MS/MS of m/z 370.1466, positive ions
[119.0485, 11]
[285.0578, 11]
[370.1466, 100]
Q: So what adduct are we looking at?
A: [M+H]+
Q: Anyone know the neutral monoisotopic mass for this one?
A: 369.1399
Q: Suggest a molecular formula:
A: C21H23NO3S
Q: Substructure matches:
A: ester, methoxy, benzene ring, piperidine
Q: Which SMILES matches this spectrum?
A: COc1ccc(C(=S)N2CCCCC2)cc1OC(=O)c1cccc(C)c1
Q: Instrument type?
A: Orbitrap ID-X
Q: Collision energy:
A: NCE 20%
